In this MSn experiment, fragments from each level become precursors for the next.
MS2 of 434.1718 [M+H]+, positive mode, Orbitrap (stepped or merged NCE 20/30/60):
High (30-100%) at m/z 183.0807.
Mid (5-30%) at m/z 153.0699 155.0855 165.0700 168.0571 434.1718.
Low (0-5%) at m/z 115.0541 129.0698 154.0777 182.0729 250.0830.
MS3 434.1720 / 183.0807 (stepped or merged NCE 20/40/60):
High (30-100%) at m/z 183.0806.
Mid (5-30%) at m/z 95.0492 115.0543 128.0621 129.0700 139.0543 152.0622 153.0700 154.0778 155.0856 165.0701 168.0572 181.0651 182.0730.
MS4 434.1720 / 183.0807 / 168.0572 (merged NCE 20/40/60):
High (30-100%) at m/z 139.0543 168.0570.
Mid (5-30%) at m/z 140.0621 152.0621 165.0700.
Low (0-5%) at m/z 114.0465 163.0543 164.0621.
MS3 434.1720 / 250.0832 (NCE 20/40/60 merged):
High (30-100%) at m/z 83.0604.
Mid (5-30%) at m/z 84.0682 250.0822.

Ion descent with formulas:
C24H24N3O5+, minus C11H13N3O4 gives C13H11O+, minus CH3 gives C12H8O+
C24H24N3O5+, minus C13H12O gives C11H12N3O4+
Formula: C24H23N3O5
Class: Benzenoids > Benzene and substituted derivatives > Diphenylethers
Smiles: O=C(Oc1ccc([N+](=O)[O-])cc1)N1CCN(Cc2cccc(Oc3ccccc3)c2)CC1
